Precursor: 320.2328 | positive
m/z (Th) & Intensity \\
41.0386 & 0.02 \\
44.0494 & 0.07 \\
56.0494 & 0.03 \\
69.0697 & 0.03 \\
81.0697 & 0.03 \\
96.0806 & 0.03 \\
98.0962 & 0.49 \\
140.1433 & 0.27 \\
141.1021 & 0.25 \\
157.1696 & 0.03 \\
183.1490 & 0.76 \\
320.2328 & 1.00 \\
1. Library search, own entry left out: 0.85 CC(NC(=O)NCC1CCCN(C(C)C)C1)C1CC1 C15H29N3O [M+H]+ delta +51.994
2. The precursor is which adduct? [M+H]+
3. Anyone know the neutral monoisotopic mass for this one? 319.2260
4. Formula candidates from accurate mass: C18H29N3O2 (-1.4 ppm), C11H26FN9O (+3.4 ppm), C11H29N9S (-3.6 ppm); 4 CHNOPSFCl formulas within 5 ppm
5. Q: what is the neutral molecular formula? C18H29N3O2
6. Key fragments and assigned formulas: 183.1490 C10H19N2O+, 140.1433 C9H18N+, 98.0962 C6H12N+
7. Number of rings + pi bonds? 6
8. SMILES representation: CC(C)N1CCC(CNC(=O)NCCOc2ccccc2)CC1
9. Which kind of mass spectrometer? Orbitrap ID-X, MSn scans merged into one pseudo-MS2
10. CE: stepped or merged NCE 20/30/40/45/60
